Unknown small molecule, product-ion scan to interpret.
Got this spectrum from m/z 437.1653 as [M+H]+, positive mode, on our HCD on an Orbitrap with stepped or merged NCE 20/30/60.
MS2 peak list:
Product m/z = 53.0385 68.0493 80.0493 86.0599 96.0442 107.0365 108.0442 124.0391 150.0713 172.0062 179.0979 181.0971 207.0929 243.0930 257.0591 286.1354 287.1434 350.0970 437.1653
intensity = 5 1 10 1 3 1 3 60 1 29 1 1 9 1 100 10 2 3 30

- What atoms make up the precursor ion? C20H26FN4O4S+
- Annotate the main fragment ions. 286.1354 C16H17FN3O+; 257.0591 C10H13N2O4S+; 207.0929 C11H12FN2O+; 172.0062 C6H6NO3S+; 80.0493 C5H6N+
- Write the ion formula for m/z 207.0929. C11H12FN2O+
- Based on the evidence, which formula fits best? C20H25FN4O4S
- Compound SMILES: Cn1cc(S(=O)(=O)N2CCOCC2)cc1C(=O)N1CCN(c2ccc(F)cc2)CC1
- Name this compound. 4-({5-[4-(4-FLUOROPHENYL)PIPERAZINE-1-CARBONYL]-1-METHYL-1H-PYRROL-3-YL}SULFONYL)MORPHOLINE
